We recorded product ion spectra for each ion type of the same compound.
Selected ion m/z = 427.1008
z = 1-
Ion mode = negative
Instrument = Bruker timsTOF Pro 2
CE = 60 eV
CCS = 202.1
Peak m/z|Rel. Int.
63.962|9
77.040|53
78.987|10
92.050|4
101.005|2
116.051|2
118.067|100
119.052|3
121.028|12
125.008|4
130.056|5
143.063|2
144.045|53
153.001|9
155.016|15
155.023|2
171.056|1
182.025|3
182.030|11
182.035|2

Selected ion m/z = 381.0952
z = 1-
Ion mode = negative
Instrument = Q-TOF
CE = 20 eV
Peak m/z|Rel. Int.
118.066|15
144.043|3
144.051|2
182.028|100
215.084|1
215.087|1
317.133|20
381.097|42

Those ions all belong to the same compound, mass 382.1026 from 427.1008 as [M+HCOO]-; 382.1025 from 381.0952 as [M-H]-.
What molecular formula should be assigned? C17H22N2O4S2
What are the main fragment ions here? from the [M+HCOO]- precursor, 155.016 C7H7O2S-; 144.045 C9H6NO-; 121.028 C7H5O2-; 118.067 C8H8N-; 77.040 C6H5-
Proposed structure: c12ccccc1S(=O)(=O)CC2NC(=O)NC1CCOC2(CCSC2)C1
Identify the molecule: 3-(1,1-dioxo-2,3-dihydro-1lambda6-benzothiophen-3-yl)-1-{6-oxa-2-thiaspiro[4.5]decan-9-yl}urea
